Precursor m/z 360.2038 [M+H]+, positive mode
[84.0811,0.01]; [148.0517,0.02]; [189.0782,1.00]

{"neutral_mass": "359.1957", "formula": "C18H25N5O3", "smiles": "Cc1nn(C)c2ncc(NC(=O)N3CC(C)(C)OC4(CCOC4)C3)cc12", "instrument": "Bruker timsTOF Pro 2", "collision_energy": "40 eV", "ccs": "192.2"}
